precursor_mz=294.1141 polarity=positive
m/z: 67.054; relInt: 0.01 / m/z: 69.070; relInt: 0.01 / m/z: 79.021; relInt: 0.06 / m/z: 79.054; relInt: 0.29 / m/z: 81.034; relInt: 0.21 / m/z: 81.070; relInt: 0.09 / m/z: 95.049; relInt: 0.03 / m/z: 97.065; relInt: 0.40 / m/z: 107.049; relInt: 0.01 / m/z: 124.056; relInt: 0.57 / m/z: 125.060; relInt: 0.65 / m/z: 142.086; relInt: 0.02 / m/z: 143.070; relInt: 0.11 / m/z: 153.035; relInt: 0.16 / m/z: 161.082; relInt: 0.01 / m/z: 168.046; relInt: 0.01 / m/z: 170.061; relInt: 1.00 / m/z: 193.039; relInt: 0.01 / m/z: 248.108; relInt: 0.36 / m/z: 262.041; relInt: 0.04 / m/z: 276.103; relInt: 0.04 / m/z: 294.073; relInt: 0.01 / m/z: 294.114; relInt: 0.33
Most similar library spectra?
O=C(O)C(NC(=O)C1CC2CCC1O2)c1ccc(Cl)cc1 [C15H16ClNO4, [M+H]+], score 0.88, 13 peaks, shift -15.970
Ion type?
[M+H]+
Monoisotopic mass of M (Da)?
293.1063
Formula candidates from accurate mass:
C10H19F4NO2S (-1.5 ppm), C15H16FNO4 (+1.7 ppm), C10H20ClN5OS (-3.0 ppm); 13 CHNOPSFCl formulas within 5 ppm
Neutral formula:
C15H16FNO4
Structure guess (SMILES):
O=C(O)C(NC(=O)C1CC2CCC1O2)c1ccccc1F
What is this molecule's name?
2-(2-fluorophenyl)-2-({7-oxabicyclo[2.2.1]heptan-2-yl}formamido)acetic acid
MS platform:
Orbitrap ID-X
Collision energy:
NCE 20%
